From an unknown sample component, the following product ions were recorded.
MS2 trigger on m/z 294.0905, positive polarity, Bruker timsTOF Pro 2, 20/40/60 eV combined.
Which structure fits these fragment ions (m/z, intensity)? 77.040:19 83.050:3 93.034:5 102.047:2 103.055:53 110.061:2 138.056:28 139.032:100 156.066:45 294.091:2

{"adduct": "[M+H]+", "neutral_mass": "293.0819", "fragments": "156.066 C7H10NO3+; 139.032 C8H8Cl+; 103.055 C8H7+", "diagnostic_ions": "77.040 = phenyl", "formula": "C15H16ClNO3", "rdbe": "8", "groups": "amide, alcohol, benzene ring, furan, aryl chloride", "smiles": "Cc1cc(CO)oc1C(=O)NC(C)c1ccc(Cl)cc1"}
